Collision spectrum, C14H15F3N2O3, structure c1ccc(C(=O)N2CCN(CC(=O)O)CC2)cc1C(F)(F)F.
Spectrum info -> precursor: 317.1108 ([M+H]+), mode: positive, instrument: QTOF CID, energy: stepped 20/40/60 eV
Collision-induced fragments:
99.0920 (121, C5H11N2+), 145.0264 (937, C7H4F3+), 173.0214 (999, C8H4F3O+), 216.0635 (43, C10H9F3NO+), 242.0794 (45, C12H11F3NO+), 271.1058 (89, C13H14F3N2O+), 274.0686 (106, C12H11F3NO3+), 317.1113 (539, C14H16F3N2O3+)
